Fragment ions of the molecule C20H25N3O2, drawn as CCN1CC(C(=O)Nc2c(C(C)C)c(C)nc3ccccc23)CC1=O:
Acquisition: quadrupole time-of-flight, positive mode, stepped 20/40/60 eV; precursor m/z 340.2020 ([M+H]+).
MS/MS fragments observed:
mz: 84.0456,112.0769,158.0855,159.0918,160.0783,172.0778,185.1083,186.1062,197.1086,201.1397,202.1263,209.1082,213.1031,237.1400,255.1503,283.1452,295.1454,340.2037
Abund: 2,3,6,3,3,4,21,16,4,42,34,3,2,2,13,13,2,100
ion: C4H6NO+,C6H10NO+,C10H10N2+,C10H11N2+,-,-,C12H13N2+,-,C13H13N2+,C13H17N2+,-,C14H13N2+,C13H13N2O+,C16H17N2+,C16H19N2O+,C17H19N2O2+,C18H19N2O2+,C20H26N3O2+
CCS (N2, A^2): 182.4
